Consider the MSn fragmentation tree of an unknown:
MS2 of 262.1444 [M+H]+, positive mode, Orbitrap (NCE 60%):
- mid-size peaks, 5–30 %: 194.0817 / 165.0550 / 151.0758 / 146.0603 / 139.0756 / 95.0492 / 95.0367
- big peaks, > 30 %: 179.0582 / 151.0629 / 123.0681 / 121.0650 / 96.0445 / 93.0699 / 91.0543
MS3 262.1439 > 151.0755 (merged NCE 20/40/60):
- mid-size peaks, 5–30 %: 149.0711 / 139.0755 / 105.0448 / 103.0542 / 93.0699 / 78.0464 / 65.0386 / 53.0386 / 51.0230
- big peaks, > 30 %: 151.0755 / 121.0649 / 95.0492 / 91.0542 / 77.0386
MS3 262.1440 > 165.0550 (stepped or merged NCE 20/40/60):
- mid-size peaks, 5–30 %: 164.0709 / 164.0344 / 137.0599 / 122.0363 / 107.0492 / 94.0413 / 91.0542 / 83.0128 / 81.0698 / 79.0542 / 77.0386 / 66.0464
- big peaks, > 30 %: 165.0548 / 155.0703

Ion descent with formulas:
C15H20NO3+ -(C6H9NO)-> C9H11O2+
C15H20NO3+ -(C6H11N)-> C9H9O3+
{"formula": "C15H19NO3", "np_class": "Alkaloids; Pseudoalkaloids; Isoindole alkaloids", "name": "Zinnimidine", "smiles": "COc1c(C)c(OCC=C(C)C)cc2c1CNC2=O", "main_genus": "Alternaria"}
